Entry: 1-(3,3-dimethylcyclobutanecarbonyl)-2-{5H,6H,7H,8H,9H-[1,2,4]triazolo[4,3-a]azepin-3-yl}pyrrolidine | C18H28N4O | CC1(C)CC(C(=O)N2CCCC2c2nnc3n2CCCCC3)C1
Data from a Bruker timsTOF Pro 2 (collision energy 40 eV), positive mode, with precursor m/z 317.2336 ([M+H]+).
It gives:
70.0662   8 <C4H8N+>; 83.0864   3 <C6H11+>; 96.0563   4 <C4H6N3+>; 138.1031   100 <C7H12N3+>; 190.1346   5 <C11H16N3+>; 207.1618   4 <C11H19N4+>; 248.1765   4; 317.2347   24 <C18H29N4O+>
